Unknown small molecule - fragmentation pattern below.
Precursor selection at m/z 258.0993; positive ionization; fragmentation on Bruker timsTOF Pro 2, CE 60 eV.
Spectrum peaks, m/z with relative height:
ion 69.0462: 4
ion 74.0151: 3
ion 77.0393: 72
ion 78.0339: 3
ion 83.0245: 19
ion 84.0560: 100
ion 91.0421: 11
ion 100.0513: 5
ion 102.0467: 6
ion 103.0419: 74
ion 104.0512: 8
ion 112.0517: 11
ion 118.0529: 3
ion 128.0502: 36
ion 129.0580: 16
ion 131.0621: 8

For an [M+H]+ ion, the uncharged species has mass 258.0993 - 1.0073 = 257.0920 Da.
Within 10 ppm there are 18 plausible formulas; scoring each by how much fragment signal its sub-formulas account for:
C9H12FN5O3 -1.5 ppm, 91%
C12H11N5O2 +2.9 ppm, 100%
C10H16N3O3P -3.5 ppm, 91%
C11H16ClN3O2 -4.2 ppm, 86%
C7H12ClN9 +6.2 ppm, 81%
Formula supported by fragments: C12H11N5O2, +2.9 ppm, RDBE 10.
My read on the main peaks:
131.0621 C8H7N2+, loss of C4H5N3O2
112.0517 C4H6N3O+, loss of C8H6N2O
84.0560 C3H6N3+, loss of C9H6N2O2
83.0245 C3H3N2O+, loss of C9H9N3O
77.0393 C6H5+, loss of C6H7N5O2; phenyl
Observed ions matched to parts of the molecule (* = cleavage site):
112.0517 *Cn1c(=O)ncn1C
83.0245 *Cc1nc(*)no1
77.0393 *c1ccccc1
Structure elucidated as Cn1cnc(=O)n1Cc1nc(-c2ccccc2)no1; its formula is C12H11N5O2.
